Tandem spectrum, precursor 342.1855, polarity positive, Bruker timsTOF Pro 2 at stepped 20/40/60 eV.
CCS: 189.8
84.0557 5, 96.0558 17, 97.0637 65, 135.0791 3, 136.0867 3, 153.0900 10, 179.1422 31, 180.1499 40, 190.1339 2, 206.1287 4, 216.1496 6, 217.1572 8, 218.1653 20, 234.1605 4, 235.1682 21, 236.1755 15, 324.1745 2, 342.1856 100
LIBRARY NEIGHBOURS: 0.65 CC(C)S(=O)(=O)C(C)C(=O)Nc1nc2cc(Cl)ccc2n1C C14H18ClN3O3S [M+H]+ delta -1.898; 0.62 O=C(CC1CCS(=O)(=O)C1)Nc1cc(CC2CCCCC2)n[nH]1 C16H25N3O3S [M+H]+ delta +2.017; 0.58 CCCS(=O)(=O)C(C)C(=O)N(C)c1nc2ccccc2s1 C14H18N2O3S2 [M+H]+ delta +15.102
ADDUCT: [M+H]+
NEUTRAL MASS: 341.1773
FORMULA: C16H27N3O3S
FRAGMENTS: 236.1755 C13H22N3O+; 234.1605 C13H20N3O+; 218.1653 C13H20N3+; 216.1496 C13H18N3+; 206.1287 C11H16N3O+; 180.1499 C10H18N3+; 96.0558 C4H6N3+; 84.0557 C3H6N3+
SMILES: CC(C)S(=O)(=O)C(C)C(=O)Nc1cc(CC2CCCCC2)n[nH]1
